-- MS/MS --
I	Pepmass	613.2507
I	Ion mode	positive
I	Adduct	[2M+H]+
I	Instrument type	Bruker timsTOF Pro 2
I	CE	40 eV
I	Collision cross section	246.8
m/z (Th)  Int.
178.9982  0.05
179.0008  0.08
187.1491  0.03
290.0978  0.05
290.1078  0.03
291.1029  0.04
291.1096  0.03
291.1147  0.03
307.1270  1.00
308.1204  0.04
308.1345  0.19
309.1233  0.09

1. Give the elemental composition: C16H19FN2OS
2. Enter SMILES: NCCC1CCN(C(=O)c2cc3ccc(F)cc3s2)CC1
